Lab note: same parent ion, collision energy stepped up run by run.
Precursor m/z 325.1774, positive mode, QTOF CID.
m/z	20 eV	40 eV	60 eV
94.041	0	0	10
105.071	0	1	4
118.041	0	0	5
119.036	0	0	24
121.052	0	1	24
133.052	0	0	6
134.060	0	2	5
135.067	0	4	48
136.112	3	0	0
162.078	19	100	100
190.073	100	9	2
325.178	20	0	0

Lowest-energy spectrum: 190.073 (C8H8N5O+) on top. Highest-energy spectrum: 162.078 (C7H8N5+) on top.
1. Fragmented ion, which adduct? [M+H]+
2. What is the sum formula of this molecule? C17H20N6O
3. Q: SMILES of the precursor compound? CN(CCc1ccccc1)C(=O)CN(C)c1ncnc2nc[nH]c12
4. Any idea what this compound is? N-methyl-2-[methyl(7H-purin-6-yl)amino]-N-(2-phenylethyl)acetamide
